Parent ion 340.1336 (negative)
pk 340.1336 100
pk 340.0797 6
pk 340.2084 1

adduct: [M-H]-
candidate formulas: C15H23N3O4S (-0.1 ppm), C10H21ClF5N5 (+0.9 ppm), C23H19NO2 (-2.1 ppm), C17H25Cl2N3 (-4.9 ppm); 28 CHNOPSFCl formulas within 5 ppm
formula: C15H23N3O4S
instrument: Orbitrap ID-X
collision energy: NCE 20
